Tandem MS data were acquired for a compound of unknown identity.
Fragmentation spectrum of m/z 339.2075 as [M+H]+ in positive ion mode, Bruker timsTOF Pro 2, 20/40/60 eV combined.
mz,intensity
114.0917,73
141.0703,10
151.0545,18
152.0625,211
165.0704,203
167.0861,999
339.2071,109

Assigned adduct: [M+H]+. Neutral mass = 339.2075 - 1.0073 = 338.2002 Da.
30 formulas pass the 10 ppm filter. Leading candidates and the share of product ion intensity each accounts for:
C12H28FN6O2P +2.0 ppm, 84%
C21H26N2O2 +2.4 ppm, 100%
C11H24F2N8O2 +3.5 ppm, 19%
C14H23FN8O +6.9 ppm, 19%
C26H26 -9.5 ppm, 95%
Since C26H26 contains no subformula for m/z 114.0917, and C21H26N2O2 yields C6H12NO+, the latter is preferred.
Top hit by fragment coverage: C21H26N2O2 [+2.4 ppm, RDBE 10]
The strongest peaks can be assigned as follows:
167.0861 C13H11+, loss of C8H16N2O2
165.0704 C13H9+, loss of C8H18N2O2
114.0917 C6H12NO+, loss of C15H15NO
Note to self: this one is CN(C(=O)CN1CCC(O)CC1)C(c1ccccc1)c1ccccc1, C21H26N2O2.
